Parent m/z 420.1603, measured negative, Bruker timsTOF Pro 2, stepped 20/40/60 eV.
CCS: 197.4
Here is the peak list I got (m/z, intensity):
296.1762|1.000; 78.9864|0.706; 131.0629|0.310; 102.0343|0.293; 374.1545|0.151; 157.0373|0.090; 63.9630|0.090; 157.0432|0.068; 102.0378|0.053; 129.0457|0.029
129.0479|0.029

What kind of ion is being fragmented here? [M+HCOO]-
Formula: C19H25N3O3S
What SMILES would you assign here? O=S(C)(=O)N(CC(=O)NC(C)C1CC2CCC1C2)c1cccc(C#N)c1
Record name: N-(1-{bicyclo[2.2.1]heptan-2-yl}ethyl)-2-[N-(3-cyanophenyl)methanesulfonamido]acetamide
